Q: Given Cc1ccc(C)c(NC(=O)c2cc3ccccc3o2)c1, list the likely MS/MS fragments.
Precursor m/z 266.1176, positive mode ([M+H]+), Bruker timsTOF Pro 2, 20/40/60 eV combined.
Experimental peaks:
High, > 30 %	89.0386 145.0289 266.1182
Mid, 5–30 %	77.0385 79.0543 91.0543 105.0701 119.0494 120.0811 148.0762
Low, ≤ 5 %	103.0545 123.0806
